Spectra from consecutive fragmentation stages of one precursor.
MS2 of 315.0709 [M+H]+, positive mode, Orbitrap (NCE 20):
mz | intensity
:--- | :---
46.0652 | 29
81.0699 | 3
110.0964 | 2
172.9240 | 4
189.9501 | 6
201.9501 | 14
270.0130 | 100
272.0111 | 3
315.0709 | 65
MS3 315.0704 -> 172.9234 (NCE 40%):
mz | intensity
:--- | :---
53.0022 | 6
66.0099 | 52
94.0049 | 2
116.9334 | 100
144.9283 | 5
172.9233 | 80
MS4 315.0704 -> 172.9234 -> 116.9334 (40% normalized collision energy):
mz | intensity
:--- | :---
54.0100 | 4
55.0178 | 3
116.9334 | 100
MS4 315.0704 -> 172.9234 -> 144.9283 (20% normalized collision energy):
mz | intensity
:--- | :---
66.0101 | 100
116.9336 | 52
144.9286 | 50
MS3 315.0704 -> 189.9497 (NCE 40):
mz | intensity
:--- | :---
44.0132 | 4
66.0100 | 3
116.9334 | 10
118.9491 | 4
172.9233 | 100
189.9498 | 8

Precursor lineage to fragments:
C13H20BrN2O2+ -(C8H18N2)-> C5H2BrO2+ -(C2O2)-> C3H2Br+
C13H20BrN2O2+ -(C8H18N2)-> C5H2BrO2+ -(CO)-> C4H2BrO+
C13H20BrN2O2+ -(C8H15N)-> C5H5BrNO2+
1. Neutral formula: C13H19BrN2O2
2. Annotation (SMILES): CN(C)C1(CNC(=O)c2ccc(Br)o2)CCCC1
